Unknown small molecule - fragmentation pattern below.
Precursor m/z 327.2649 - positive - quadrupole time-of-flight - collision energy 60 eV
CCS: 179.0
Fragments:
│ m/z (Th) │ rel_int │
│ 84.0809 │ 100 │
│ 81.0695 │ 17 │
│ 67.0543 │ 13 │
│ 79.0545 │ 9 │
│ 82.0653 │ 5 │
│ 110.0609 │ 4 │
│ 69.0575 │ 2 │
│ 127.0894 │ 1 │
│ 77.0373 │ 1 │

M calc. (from [M+H]+): 327.2649 - 1.0073 = 326.2576 Da
The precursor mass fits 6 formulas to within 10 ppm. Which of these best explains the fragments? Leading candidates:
C18H34N2O3 +2.1 ppm, 98%
C16H31FN6 -5.5 ppm, 96%
C18H34F4 -6.3 ppm, 0%
C11H31FN8O2 +6.8 ppm, 3%
Product-ion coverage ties C18H34N2O3 with C16H31FN6; formula assigned as C18H34N2O3 (+2.1 ppm, RDBE 3).
Going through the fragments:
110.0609 C6H8NO+, loss of C12H27NO2
84.0809 C5H10N+, loss of C13H25NO3; tetrahydropyridinium (piperidine type)
82.0653 C5H8N+, loss of C13H27NO3
81.0695 C6H9+, loss of C12H26N2O3
79.0545 C6H7+, loss of C12H28N2O3
67.0543 C5H7+, loss of C13H28N2O3
For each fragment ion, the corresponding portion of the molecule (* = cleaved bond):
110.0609 *C(=O)N1CCC(*)CC1
82.0653 *C1CCN(*)CC1
Record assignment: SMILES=CC(NC(=O)N1CCC(OCC2CCCCO2)CC1)C(C)(C)C; formula=C18H34N2O3
